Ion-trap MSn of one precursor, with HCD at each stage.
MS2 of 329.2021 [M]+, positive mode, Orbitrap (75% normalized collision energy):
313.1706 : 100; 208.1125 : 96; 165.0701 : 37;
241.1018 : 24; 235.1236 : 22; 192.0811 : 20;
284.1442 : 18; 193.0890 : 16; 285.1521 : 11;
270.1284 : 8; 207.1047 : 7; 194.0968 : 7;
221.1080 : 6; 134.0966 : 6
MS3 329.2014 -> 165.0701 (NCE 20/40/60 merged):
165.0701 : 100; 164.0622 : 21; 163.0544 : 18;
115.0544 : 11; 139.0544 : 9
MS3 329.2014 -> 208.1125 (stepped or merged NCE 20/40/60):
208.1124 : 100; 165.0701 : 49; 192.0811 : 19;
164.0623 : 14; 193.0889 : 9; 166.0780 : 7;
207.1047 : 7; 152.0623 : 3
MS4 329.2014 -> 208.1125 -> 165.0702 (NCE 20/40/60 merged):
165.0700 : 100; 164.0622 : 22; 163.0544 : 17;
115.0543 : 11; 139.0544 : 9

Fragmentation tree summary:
C23H25N2+ -(C10H16N2)-> C13H9+
C23H25N2+ -(C8H11N)-> C15H14N+ -(C2H5N)-> C13H9+
{"formula": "C23H25N2+", "class": "Benzene and substituted derivatives / Diphenylmethanes", "smiles": "CN(C)c1ccc(C(=C2C=CC(=[N+](C)C)C=C2)c2ccccc2)cc1", "name": "Malachite green cation"}
